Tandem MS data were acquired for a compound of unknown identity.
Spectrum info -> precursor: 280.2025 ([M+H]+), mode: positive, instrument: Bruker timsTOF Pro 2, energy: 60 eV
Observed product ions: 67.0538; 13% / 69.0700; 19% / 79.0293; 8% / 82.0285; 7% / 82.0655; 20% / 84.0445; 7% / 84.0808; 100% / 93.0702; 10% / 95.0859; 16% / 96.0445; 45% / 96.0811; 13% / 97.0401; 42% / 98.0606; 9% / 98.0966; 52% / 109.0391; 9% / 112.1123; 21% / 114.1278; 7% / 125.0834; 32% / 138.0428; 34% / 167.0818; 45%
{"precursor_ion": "C15H26N3O2+", "formula": "C15H25N3O2", "smiles": "CCCc1ncc(CNC(=O)N2CCCC(C)CC2)o1", "name": "4-methyl-N-[(2-propyl-1,3-oxazol-5-yl)methyl]azepane-1-carboxamide"}
